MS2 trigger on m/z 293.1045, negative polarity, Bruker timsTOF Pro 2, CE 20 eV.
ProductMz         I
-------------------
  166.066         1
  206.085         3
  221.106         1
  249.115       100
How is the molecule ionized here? [M-H]-. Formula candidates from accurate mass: C16H14N4O2 (+0.3 ppm), C8H16ClFN8O (-0.6 ppm), C16H22OS2 (+1.9 ppm), C11H15ClN8 (+3.3 ppm), C9H11FN10O (+5.6 ppm); 34 CHNOPSFCl formulas within 10 ppm. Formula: C16H14N4O2. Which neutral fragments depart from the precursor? CO2 (carbon dioxide) to 249.115. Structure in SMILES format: n1cc(C=Cc2nc3ccccc3c(C(=O)O)c2C)n(C)n1.
